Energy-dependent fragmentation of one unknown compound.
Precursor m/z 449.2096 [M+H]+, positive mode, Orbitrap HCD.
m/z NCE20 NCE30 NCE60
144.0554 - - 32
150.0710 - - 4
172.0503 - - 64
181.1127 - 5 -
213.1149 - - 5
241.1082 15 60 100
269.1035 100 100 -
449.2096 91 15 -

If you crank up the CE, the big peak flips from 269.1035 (C14H13N4O2+) to 241.1082 (C13H13N4O+).
FORMULA	C24H25FN6O2
SMILES	CC(C)c1nnc2c(=O)n(CC(=O)N3CCN(c4ccc(F)cc4)CC3)c3ccccc3n12
